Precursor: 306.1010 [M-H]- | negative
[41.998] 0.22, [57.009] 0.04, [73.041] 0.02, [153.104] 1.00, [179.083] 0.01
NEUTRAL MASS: 307.1088
FORMULA: C15H18ClN3O2
DIAGNOSTIC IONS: 41.998 = cyanate
GROUPS: amide, urea, benzene ring, aryl chloride
SMILES: O=C(NNC(=O)C1C2CCCCC21)Nc1ccc(Cl)cc1
INSTRUMENT: Orbitrap ID-X
COLLISION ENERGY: NCE 60%
